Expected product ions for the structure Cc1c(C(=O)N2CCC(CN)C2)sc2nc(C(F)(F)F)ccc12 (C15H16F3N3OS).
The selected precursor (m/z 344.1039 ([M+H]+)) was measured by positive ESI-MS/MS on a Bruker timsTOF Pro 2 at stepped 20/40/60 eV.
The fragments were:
244.005 <999> = C10H5F3NOS+
344.105 <490> = C15H17F3N3OS+
172.037 <185>
216.010 <148> = C9H5F3NS+
152.031 <74>
196.004 <58>
166.013 <24>
327.080 <21> = C15H14F3N2OS+
